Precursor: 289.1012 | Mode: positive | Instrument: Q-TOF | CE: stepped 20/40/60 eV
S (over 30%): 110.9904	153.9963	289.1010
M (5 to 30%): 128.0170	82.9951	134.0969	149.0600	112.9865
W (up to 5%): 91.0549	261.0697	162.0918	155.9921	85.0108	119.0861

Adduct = [M+H]+
Formula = C15H16N2O2S
Smiles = CCc1cc(NC(=O)c2ccc(C(N)=O)s2)ccc1C
